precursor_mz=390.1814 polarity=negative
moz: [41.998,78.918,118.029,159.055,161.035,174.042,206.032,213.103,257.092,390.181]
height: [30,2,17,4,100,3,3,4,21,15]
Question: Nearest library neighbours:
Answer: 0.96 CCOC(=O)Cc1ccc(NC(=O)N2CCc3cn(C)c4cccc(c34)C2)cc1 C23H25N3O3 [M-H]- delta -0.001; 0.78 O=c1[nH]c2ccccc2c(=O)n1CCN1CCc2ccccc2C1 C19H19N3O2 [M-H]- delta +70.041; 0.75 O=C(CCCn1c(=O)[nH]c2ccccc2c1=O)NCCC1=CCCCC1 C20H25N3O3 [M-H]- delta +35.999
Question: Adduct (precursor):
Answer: [M-H]-
Question: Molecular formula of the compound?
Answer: C23H25N3O3
Question: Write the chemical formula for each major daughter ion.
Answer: 257.092 C14H13N2O3-, 213.103 C13H13N2O-, 161.035 C8H5N2O2-, 159.055 C9H7N2O-, 41.998 CNO-
Question: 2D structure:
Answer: O=C(CCCCCn1c(=O)[nH]c2ccccc2c1=O)N1CCc2ccccc2C1
Question: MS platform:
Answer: Orbitrap ID-X
Question: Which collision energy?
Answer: NCE 60
